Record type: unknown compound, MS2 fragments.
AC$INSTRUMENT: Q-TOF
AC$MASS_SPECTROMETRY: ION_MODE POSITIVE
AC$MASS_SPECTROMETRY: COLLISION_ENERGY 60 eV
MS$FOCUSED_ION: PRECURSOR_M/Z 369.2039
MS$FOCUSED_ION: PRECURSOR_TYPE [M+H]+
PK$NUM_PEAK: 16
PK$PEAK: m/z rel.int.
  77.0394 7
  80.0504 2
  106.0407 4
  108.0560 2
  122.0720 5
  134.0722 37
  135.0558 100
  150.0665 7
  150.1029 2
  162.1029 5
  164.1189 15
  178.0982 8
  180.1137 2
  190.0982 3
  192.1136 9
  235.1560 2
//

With [M+H]+ as the ion type, we get M = 369.2039 - 1.0073 = 368.1966.
Accurate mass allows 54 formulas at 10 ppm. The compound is C19H24N6O2 (+1.5 ppm, 11 rings plus double bonds).
Peak-by-peak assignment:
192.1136 C10H14N3O+, loss of C9H11N3O
178.0982 C9H12N3O+, loss of C10H13N3O
164.1189 C9H14N3+, loss of C10H11N3O2
162.1029 C9H12N3+, loss of C10H13N3O2
150.0665 C7H8N3O+, loss of C12H17N3O
135.0558 C7H7N2O+, loss of C12H18N4O
134.0722 C7H8N3+, loss of C12H17N3O2
122.0720 C6H8N3+, loss of C13H17N3O2
106.0407 C5H4N3+, loss of C14H21N3O2
Fragment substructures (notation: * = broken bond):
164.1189 *C(*)c1ccnc(N2CCCC2)n1
162.1029 *C(*)c1ccnc(N2CCCC2)n1
150.0665 *N(*)C(=O)c1n[nH]c2c1CCC2
135.0558 *C(=O)c1n[nH]c2c1CCC2
Candidate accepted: C1CCc2c(C(=O)N3CCOC(c4ccnc(N5CCCC5)n4)C3)n[nH]c21, C19H24N6O2.
